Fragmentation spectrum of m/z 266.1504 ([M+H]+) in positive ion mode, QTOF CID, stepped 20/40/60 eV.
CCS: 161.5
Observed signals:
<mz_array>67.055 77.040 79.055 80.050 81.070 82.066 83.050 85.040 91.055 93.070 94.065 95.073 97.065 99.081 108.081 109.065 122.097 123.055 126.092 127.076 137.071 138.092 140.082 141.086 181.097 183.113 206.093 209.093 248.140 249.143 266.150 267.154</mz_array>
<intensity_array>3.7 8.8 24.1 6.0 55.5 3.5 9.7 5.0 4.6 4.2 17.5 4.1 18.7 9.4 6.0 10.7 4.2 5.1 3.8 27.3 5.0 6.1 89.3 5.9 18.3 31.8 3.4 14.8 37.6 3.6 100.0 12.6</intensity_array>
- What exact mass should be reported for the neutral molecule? 265.1426
- Any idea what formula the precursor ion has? C13H20N3O3+
- Main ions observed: 248.140 C13H18N3O2+; 140.082 C6H10N3O+; 81.070 C6H9+
- Deduce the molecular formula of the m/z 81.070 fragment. C6H9+
- Determine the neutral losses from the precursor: H2O (water) to 248.140
- Molecular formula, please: C13H19N3O3
- What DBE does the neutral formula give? 6
- List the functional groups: amide
- Putative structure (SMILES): O=C(Cc1noc(C2CCCOCC2)n1)NC1CC1
